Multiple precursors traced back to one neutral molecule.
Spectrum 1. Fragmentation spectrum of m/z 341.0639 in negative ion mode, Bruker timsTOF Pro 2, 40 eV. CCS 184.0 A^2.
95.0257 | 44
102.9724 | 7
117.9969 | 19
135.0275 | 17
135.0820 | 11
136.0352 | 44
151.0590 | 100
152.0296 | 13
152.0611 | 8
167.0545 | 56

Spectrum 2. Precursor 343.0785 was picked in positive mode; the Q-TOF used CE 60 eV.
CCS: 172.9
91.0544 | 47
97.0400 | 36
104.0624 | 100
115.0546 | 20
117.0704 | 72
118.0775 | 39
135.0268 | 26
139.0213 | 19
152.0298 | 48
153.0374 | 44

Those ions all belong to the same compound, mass 342.0712 from 341.0639 as [M-H]-, 342.0712 from 343.0785 as [M+H]+.
Formula	C14H18N2O4S2
Fragments	from the [M+H]+ precursor, 153.0374 C8H9OS+, 152.0298 C8H8OS+, 117.0704 C9H9+, 104.0624 C8H8+, 91.0544 C7H7+
Smiles	O=S(Cc1nc(CS(C)(=O)=O)no1)c1ccc(C(C)C)cc1
